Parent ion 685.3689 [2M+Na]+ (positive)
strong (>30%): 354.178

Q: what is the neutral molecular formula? C18H25N3O3
How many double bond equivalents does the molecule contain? 8
Which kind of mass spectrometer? Bruker timsTOF Pro 2
Collision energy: 40 eV
Collision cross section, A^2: 262.5
